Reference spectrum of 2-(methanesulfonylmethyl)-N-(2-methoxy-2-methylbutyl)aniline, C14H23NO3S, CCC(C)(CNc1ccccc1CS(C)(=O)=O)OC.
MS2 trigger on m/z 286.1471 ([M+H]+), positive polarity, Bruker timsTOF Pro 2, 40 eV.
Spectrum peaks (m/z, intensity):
# strong (over 30%)
91.055, 118.066
# medium (5 to 30%)
106.066, 117.058, 132.081, 144.082, 145.089, 159.105, 174.129
# weak (up to 5%)
130.066, 158.096
CCS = 164.4
